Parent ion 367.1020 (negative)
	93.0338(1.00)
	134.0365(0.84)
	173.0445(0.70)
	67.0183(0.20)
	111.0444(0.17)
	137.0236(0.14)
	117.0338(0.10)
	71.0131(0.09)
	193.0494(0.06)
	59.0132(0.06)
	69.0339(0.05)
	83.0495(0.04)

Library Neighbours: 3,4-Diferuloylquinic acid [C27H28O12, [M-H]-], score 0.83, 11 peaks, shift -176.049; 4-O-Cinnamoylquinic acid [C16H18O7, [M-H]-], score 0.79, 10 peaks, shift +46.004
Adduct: [M-H]-
Candidate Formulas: C12H19F6N2O2P (+1.2 ppm), C9H15F3N10OS (-2.8 ppm), C11H24ClF2N2O5P (+3.6 ppm), C17H20O9 (-4.0 ppm); 67 CHNOPSFCl formulas within 5 ppm
Formula: C17H20O9
Fragments: 173.0445 C7H9O5-; 134.0365 C8H6O2-; 111.0444 C6H7O2-; 93.0338 C6H5O-; 67.0183 C4H3O-
Diagnostic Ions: 59.0132 = acetate or sugar cross-ring ion
Rdbe: 8
Class: Organooxygen compounds / Alcohols and polyols
Smiles: COc1cc(C=CC(=O)OC2C(O)CC(O)(C(=O)O)CC2O)ccc1O
Name: 4-Feruloylquinic acid
Instrument: Orbitrap ID-X
Collision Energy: NCE 60
